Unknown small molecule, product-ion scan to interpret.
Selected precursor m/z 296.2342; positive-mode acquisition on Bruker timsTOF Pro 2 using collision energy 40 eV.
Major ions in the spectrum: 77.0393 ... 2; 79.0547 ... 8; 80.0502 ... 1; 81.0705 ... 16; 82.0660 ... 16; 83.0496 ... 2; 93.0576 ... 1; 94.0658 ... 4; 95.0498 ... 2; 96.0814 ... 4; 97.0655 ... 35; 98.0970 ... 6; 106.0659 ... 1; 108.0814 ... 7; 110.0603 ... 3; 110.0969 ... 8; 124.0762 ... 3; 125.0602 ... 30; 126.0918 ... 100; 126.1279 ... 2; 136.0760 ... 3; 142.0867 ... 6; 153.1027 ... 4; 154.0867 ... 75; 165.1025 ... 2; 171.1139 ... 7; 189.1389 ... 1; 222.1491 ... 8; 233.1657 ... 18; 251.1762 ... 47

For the [M+H]+ case the neutral comes to 296.2342 - 1.0073 = 295.2269 Da.
Against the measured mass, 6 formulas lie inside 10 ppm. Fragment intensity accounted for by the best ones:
C16H29N3O2 +3.2 ppm, 89%
C11H30ClN7 +6.1 ppm, 6%
C9H26FN9O +8.4 ppm, 7%
Of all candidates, C16H29N3O2 explains the product ions best (+3.2 ppm, RDBE 4).
Peak-by-peak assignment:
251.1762 C14H23N2O2+, loss of dimethylamine or ethylamine (C2H7N)
154.0867 C8H12NO2+, loss of C8H18N2
126.0918 C7H12NO+, loss of C9H18N2O
125.0602 C7H9O2+, loss of C9H21N3
97.0655 C6H9O+, loss of C10H21N3O
Fragmentation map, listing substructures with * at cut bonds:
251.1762 *C1(CNC(=O)C23CNCC2CCOC3)CCCC1
154.0867 *C(=O)C12CNCC1CCOC2
126.0918 *C12CNCC1CCOC2
The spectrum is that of rac-(3aR,7aR)-N-{[1-(dimethylamino)cyclopentyl]methyl}-octahydropyrano[3,4-c]pyrrole-3a-carboxamide, C16H29N3O2, SMILES CN(C)C1(CNC(=O)C23CNCC2CCOC3)CCCC1.
